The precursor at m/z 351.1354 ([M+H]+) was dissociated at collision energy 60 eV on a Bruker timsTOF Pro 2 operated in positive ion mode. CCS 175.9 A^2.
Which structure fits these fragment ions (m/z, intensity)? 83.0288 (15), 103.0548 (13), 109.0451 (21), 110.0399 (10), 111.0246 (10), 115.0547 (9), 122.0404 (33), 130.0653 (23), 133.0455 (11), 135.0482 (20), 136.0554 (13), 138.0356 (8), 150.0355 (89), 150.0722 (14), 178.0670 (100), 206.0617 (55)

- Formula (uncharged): C17H19FN2O5
- Structure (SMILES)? O=C(O)CC1CN(C(=O)c2cc(N3CCCC3=O)ccc2F)CCO1
